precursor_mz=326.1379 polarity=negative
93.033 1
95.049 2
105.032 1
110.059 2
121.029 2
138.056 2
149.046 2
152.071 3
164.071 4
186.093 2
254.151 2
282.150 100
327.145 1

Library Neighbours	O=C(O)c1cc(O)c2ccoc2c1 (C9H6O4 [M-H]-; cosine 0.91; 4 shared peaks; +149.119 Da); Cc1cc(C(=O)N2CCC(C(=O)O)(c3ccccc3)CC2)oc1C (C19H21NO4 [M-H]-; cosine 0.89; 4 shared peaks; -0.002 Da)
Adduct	[M-H]-
Neutral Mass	327.1471
Candidate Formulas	C10H20F3N7S (-0.4 ppm), C14H21F4NO3 (-1.8 ppm), C19H21NO4 (-5.8 ppm), C8H22FN9S2 (+8.6 ppm); 44 CHNOPSFCl formulas within 10 ppm
Formula	C19H21NO4
Neutral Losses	CO2 (carbon dioxide) to 282.150
Smiles	C1CN(C(=O)c2cc(C)oc2C)CCC1(C(=O)O)c1ccccc1
Instrument	Bruker timsTOF Pro 2
Collision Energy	stepped 20/40/60 eV
Ccs	266.1
